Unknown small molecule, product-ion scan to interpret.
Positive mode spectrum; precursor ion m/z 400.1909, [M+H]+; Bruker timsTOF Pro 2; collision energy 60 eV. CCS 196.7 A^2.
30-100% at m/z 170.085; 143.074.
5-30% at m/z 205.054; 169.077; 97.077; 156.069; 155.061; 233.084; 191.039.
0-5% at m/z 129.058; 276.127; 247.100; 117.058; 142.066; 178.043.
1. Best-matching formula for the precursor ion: C21H27ClN5O+
2. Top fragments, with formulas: 205.054 C11H10ClN2+; 170.085 C11H10N2+; 156.069 C10H8N2+; 155.061 C10H7N2+; 97.077 C5H9N2+
3. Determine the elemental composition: C21H26ClN5O
4. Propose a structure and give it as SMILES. CC1(C)Cc2c(cnn2-c2ccccc2Cl)CN(C(=O)C(N)CCCC#N)C1
5. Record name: 5-amino-6-[1-(2-chlorophenyl)-7,7-dimethyl-1H,4H,5H,6H,7H,8H-pyrazolo[4,3-c]azepin-5-yl]-6-oxohexanenitrile
